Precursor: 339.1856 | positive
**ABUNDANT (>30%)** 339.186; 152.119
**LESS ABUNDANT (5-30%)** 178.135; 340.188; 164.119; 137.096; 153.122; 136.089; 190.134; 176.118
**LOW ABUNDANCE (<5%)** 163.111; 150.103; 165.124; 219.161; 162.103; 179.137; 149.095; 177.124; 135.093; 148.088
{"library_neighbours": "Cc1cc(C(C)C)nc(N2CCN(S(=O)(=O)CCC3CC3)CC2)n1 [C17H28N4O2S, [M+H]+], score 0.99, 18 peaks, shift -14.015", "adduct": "[M+H]+", "candidate_formulas": "C16H32ClO3P (+1.7 ppm), C16H26N4O2S (+2.0 ppm), C15H28ClFN2O3 (+3.2 ppm), C19H28FO2P (-8.2 ppm); 37 CHNOPSFCl formulas within 10 ppm", "formula": "C16H26N4O2S", "fragments": "178.135 C10H16N3+, 164.119 C9H14N3+, 152.119 C8H14N3+", "groups": "sulfonamide; piperazine; pyrimidine", "smiles": "C1CN(c2nc(C)cc(C(C)C)n2)CCN1S(=O)(=O)C1(C)CC1", "instrument": "Bruker timsTOF Pro 2", "collision_energy": "stepped 20/40/60 eV", "ccs": "176.2"}
